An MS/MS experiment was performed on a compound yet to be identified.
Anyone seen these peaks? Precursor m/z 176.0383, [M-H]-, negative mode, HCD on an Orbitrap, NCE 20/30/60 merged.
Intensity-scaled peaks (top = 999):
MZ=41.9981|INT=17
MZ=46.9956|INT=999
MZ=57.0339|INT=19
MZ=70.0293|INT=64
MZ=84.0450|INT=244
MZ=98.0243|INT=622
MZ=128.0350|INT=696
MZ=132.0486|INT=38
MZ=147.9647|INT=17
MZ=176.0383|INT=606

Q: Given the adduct [M-H]-, what is the neutral mass? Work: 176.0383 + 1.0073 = 177.0456 Da.
Mass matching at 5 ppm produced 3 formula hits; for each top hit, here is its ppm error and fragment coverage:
C6H11NO3S -2.2 ppm, 99%
C7H4FN5 +2.8 ppm, 0%
C4H5F2N5O -3.6 ppm, 3%
Peak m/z 46.9956 is consistent with CH3S-, a subformula of C6H11NO3S but not of C4H5F2N5O.
With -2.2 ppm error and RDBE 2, C6H11NO3S fits the fragments better than the alternatives.
Interpretation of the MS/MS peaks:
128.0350 C5H6NO3-, loss of methanethiol (CH4S)
98.0243 C4H4NO2-, loss of C2H6OS
84.0450 C4H6NO-, loss of C2H4O2S
70.0293 C3H4NO-, loss of C3H6O2S
46.9956 CH3S-, loss of C5H7NO3
Identity: N-formyl-L-methionine, C6H11NO3S, structure CSCCC(NC=O)C(=O)O.
Can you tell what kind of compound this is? Organic acids and derivatives / Carboxylic acids and derivatives
Which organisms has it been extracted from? Phaseolus vulgaris, Caenorhabditis elegans
